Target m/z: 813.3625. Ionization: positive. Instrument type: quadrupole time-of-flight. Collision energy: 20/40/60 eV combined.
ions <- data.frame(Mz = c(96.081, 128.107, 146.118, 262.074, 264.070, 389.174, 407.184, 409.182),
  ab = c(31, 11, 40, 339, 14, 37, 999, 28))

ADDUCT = [2M+H]+
FORMULA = C20H27ClN4O3
FRAGMENTS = 407.184 C20H28ClN4O3+; 389.174 C20H26ClN4O2+; 262.074 C13H13ClN3O+; 146.118 C7H16NO2+; 96.081 C6H10N+
GROUPS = alcohol, methoxy, urea, benzene ring, piperidine, pyrazole, aryl chloride
SMILES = COCC1(O)CCN(C(=O)Nc2cnn(-c3ccccc3Cl)c2C(C)C)CC1
